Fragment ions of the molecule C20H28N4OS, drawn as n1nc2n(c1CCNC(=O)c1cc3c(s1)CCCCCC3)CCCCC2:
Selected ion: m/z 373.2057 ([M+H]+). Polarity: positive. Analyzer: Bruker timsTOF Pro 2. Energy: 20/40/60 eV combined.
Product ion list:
mass = [108.0561, 109.0637, 122.0718, 125.0060, 164.1190, 193.0690, 195.0664, 207.1249, 355.1960, 373.2068]
height = [5, 6, 13, 5, 99, 90, 5, 12, 3, 100]
ann = ["C5H6N3+", "", "C6H8N3+", "C6H5OS+", "C9H14N3+", "C11H13OS+", "", "C10H15N4O+", "C20H27N4S+", "C20H29N4OS+"]
CCS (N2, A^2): 201.1
